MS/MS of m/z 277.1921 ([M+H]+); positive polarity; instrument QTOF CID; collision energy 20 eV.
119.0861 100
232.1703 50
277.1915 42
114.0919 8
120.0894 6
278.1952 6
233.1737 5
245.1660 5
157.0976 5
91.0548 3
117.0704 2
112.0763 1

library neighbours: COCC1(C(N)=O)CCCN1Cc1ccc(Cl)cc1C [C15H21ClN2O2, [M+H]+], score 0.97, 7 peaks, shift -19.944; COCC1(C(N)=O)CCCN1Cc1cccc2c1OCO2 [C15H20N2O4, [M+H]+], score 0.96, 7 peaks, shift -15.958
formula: C16H24N2O2
diagnostic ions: 91.0548 = benzyl/tropylium
smiles: CCc1ccccc1CN1CCCC1(COC)C(N)=O
